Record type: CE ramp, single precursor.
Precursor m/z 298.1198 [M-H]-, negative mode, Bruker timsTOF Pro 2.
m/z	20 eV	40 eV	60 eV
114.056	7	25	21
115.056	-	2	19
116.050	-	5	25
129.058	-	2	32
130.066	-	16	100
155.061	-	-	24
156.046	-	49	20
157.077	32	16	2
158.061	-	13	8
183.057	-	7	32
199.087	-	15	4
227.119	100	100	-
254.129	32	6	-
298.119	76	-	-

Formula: C16H17N3O3
Smiles: C1CC(C(=O)O)N(C(=O)c2cnn(-c3ccccc3C)c2)C1
Name: (2R)-1-[1-(2-methylphenyl)-1H-pyrazole-4-carbonyl]pyrrolidine-2-carboxylic acid
